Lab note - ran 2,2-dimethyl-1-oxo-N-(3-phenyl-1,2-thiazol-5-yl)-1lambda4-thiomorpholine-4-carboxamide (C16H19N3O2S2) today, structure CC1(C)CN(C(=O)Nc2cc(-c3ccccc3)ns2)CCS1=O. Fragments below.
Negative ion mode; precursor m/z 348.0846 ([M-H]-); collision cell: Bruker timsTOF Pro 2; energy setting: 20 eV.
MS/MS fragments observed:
73.000=4,128.054=100,175.034=41,233.021=4,272.085=4
330.075=41,348.085=81
